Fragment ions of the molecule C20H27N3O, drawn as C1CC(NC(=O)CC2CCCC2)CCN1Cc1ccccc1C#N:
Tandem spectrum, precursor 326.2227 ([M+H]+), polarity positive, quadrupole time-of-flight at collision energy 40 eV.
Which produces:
83.0859 18 C6H11+
116.0505 53 C8H6N+
131.0612 3 C8H7N2+
145.0769 18 C9H9N2+
168.0815 6 C12H10N+
171.0929 9 C11H11N2+
199.1240 100 C13H15N2+
216.1502 6 C13H18N3+
CCS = 181.4
